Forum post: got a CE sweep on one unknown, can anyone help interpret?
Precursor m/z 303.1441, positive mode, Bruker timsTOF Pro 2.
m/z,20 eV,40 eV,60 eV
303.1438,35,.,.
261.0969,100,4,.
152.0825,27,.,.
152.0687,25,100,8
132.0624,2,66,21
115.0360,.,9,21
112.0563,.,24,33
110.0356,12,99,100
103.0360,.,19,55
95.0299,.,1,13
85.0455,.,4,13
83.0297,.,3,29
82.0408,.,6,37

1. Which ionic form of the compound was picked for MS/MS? [M+H-NH3]+
2. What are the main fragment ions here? 152.0825 C7H10N3O+, 152.0687 C8H10NO2+
3. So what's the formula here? C15H21N5O3
4. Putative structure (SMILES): c1(COC)cc(N2CC(N3CC(C(=O)NC)CC3=O)C2)ncn1
5. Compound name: 1-{1-[6-(methoxymethyl)pyrimidin-4-yl]azetidin-3-yl}-N-methyl-5-oxopyrrolidine-3-carboxamide
